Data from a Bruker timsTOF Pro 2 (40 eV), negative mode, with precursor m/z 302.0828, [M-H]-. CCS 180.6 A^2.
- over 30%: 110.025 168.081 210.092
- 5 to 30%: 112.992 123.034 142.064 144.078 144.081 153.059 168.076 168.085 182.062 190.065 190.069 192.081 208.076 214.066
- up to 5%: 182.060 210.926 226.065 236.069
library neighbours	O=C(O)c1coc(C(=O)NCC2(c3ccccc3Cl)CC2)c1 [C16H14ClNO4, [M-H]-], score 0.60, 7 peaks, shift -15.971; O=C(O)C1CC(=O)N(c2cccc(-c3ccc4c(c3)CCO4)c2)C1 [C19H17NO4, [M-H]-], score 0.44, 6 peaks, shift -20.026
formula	C16H14FNO4
rdbe	10
smiles	O=C(O)c1coc(C(=O)NCC2(c3ccccc3F)CC2)c1
name	5-({[1-(2-fluorophenyl)cyclopropyl]methyl}carbamoyl)furan-3-carboxylic acid
